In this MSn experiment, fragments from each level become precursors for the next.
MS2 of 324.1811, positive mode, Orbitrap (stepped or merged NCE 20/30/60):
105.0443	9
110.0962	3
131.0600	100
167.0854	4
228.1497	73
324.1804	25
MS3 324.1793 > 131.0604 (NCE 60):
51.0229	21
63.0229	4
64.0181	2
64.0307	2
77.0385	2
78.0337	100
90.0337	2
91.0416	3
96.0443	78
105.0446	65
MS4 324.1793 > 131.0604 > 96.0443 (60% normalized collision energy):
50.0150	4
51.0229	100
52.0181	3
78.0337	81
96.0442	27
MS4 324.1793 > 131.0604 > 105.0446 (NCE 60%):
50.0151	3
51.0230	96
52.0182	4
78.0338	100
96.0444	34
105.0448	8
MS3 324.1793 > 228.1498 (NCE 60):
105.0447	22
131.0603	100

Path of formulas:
C18H22N5O+ -(C10H15N3O)-> C8H7N2+ -(C2H2)-> C6H5N2+
C18H22N5O+ -(C4H4N2O)-> C14H18N3+
Adduct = [M+H]+
Formula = C18H21N5O
Smiles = c1cnc(OCC2CCN(Cc3cn4ccccc4n3)CC2)cn1
